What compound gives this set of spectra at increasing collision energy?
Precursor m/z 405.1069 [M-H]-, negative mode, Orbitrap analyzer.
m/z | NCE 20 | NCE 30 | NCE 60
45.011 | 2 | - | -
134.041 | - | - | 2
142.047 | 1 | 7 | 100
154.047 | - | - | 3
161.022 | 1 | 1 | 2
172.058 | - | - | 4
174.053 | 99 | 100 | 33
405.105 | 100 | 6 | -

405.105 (C20H16F3N2O4-) is most intense at low collision energy but is overtaken by 142.047 (C7H6F2N-) at high collision energy.
formula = C20H17F3N2O4
name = Tasquinimod
smiles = COc1cccc2c1c(O)c(C(=O)N(C)c1ccc(C(F)(F)F)cc1)c(=O)n2C
